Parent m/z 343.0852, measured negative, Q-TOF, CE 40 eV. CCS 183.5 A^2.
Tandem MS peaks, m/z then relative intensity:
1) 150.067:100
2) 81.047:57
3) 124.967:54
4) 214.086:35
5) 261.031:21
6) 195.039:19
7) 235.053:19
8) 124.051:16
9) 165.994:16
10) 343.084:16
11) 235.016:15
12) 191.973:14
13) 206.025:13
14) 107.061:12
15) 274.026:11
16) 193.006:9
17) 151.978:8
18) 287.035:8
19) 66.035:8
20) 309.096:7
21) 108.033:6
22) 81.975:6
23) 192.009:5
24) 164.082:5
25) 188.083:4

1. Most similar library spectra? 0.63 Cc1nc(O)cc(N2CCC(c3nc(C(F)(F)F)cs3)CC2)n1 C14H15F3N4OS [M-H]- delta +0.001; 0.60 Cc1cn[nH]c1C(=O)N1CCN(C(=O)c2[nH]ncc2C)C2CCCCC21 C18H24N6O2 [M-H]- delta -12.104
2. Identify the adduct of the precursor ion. [M-H]-
3. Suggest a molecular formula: C14H15F3N4OS
4. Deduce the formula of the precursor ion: C14H14F3N4OS-
5. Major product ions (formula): 261.031 C10H8F3N2OS-; 235.053 C9H10F3N2S-; 235.016 C8H6F3N2OS-; 206.025 C8H7F3NS-; 195.039 C9H8FN2S-; 165.994 C5H3F3NS-; 150.067 C7H8N3O-; 124.051 C5H6N3O-
6. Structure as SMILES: C1CN(C(=O)c2cc(C)n[nH]2)CCC1c1nc(C(F)(F)F)cs1
